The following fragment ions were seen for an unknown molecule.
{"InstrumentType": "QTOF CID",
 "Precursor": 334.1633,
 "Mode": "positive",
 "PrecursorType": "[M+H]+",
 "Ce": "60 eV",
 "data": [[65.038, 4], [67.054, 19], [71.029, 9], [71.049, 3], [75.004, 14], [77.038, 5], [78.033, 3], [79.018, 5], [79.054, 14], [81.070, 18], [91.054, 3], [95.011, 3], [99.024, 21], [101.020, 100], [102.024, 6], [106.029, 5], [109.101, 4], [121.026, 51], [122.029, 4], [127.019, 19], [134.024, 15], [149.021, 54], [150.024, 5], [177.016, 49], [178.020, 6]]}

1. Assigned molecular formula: C16H22F3NO3
2. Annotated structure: CCC1(CC)C(NC(=O)c2cc(C)oc2C(F)(F)F)CC1OC
3. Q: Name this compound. N-(2,2-diethyl-3-methoxycyclobutyl)-5-methyl-2-(trifluoromethyl)furan-3-carboxamide
